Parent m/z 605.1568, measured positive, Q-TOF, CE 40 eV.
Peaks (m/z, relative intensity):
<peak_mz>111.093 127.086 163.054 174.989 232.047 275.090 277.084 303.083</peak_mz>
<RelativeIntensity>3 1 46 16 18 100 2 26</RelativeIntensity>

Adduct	[2M+H]+
Neutral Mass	302.0759
Formula	C12H18N2O3S2
Smiles	C1(C)C(=O)NCCCN1S(=O)(=O)c1sc(C)cc1C
